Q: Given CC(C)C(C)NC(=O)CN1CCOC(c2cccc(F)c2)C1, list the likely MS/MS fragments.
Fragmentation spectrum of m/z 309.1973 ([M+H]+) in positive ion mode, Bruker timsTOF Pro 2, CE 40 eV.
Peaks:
194.098 100 C11H13FNO+
164.088 63 C10H11FN+
149.065 14 C9H8FN+
109.046 13 C7H6F+
135.058 12
123.061 11 C8H8F+
150.072 10 C9H9FN+
148.057 10 C9H7FN+
136.057 10 C8H7FN+
101.072 9 C4H9N2O+
72.045 6 C3H6NO+
103.055 6
176.088 5 C11H11FN+
147.061 5 C10H8F+
137.077 3 C9H10F+
133.046 2 C9H6F+
